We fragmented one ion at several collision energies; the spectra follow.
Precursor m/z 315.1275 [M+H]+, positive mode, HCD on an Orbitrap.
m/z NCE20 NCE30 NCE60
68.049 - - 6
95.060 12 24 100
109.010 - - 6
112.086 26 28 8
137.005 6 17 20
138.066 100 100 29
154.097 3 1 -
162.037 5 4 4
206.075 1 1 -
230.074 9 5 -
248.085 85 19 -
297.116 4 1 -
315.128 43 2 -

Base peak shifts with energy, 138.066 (C6H8N3O+) first, then 95.060 (C5H7N2+) at the top of the ramp.
- Write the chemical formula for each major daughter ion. 248.085 C12H14N3OS+, 138.066 C6H8N3O+, 137.005 C7H5OS+, 112.086 C5H10N3+, 95.060 C5H7N2+
- Predicted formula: C16H18N4OS
- Proposed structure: O=C(CC(c1ccsc1)n1cccc1)NCCc1cnc[nH]1
